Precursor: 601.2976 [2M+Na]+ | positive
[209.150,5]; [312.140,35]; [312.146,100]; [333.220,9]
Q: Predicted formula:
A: C14H19N5O2
Q: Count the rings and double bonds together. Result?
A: 8
Q: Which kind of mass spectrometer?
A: Bruker timsTOF Pro 2
Q: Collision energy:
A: 40 eV
Q: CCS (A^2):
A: 250.7
